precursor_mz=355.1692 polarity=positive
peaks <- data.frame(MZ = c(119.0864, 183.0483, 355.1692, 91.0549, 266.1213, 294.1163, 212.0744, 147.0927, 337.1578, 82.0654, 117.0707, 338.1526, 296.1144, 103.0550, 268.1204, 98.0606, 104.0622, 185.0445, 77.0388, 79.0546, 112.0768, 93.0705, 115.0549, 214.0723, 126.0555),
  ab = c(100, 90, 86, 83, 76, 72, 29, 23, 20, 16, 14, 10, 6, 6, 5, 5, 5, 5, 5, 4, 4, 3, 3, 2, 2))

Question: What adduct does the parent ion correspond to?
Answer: [M+H]+
Question: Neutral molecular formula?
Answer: C17H26N2O4S
Question: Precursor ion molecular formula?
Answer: C17H27N2O4S+
Question: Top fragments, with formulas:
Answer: 337.1578 C17H25N2O3S+; 294.1163 C15H20NO3S+; 266.1213 C14H20NO2S+; 212.0744 C10H14NO2S+; 183.0483 C9H11O2S+; 119.0864 C9H11+; 91.0549 C7H7+; 82.0654 C5H8N+
Question: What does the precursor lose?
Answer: H2O (water) to 337.1578
Question: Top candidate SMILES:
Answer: CC(C)c1ccc(S(=O)(=O)N2CCC(C(=O)NCCO)CC2)cc1
Question: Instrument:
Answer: Bruker timsTOF Pro 2
Question: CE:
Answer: 20/40/60 eV combined
Question: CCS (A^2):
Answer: 184.1
